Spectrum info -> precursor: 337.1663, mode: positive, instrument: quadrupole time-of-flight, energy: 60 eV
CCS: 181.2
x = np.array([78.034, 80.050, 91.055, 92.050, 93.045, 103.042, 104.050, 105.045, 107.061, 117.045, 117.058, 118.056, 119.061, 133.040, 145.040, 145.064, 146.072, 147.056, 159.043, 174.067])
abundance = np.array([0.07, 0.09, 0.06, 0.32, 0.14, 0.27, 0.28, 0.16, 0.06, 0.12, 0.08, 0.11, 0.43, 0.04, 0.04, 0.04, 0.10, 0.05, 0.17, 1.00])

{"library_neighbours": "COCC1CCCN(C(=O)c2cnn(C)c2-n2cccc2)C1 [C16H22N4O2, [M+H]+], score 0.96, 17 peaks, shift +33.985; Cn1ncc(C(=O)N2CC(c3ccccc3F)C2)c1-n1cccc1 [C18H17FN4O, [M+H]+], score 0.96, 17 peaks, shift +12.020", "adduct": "[M+H]+", "formula": "C19H20N4O2", "precursor_ion": "C19H21N4O2+", "fragments": "174.067 C9H8N3O+, 159.043 C10H7O2+, 104.050 C7H6N+, 103.042 C7H5N+, 93.045 C5H5N2+", "rdbe": "12", "smiles": "Cn1ncc(C(=O)N2CCC(Oc3ccccc3)C2)c1-n1cccc1"}
